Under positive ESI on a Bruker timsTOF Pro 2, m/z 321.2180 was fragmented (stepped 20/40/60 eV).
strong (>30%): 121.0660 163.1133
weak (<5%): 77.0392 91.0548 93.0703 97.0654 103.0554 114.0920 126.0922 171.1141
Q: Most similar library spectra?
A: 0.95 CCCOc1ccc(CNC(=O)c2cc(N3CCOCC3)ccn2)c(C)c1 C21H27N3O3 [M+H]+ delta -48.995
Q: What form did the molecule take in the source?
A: [M+H]+
Q: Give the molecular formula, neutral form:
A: C18H28N2O3
Q: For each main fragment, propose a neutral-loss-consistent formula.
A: 163.1133 C11H15O+; 121.0660 C8H9O+; 77.0392 C6H5+
Q: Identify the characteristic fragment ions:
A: 91.0548 = benzyl/tropylium, 77.0392 = phenyl
Q: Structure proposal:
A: c1(CNC(=O)C(N)C2CCOCC2)ccc(OCCC)cc1C
Q: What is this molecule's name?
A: 2-amino-N-[(2-methyl-4-propoxyphenyl)methyl]-2-(oxan-4-yl)acetamide
